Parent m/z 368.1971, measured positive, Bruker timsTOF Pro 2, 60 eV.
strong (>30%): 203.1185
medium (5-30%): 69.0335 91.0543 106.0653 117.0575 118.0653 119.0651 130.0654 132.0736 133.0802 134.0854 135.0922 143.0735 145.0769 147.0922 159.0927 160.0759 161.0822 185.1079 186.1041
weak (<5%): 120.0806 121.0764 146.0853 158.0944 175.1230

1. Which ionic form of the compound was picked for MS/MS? [M+H]+
2. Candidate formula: C21H25N3O3
3. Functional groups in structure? amide, lactam, aniline nitrogen, benzene ring
4. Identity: N-(2-ethoxyphenyl)-2-{[3-(2-oxopyrrolidin-1-yl)phenyl]amino}propanamide
5. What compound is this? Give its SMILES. CCOc1ccccc1NC(=O)C(C)Nc1cccc(N2CCCC2=O)c1
